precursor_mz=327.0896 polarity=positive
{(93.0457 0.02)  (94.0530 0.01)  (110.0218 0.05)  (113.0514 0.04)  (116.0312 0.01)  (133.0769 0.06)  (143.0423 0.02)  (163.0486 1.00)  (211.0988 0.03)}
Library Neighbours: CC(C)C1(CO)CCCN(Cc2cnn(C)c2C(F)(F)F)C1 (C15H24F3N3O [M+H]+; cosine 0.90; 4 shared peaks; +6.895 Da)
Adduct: [M+H]+
Neutral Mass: 326.0813
Formula: C14H13F3N4S
Smiles: Cc1ccc2[nH]c(SCc3nccn3CC(F)(F)F)nc2c1
Instrument: Bruker timsTOF Pro 2
Collision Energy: 60 eV
Ccs: 168.6
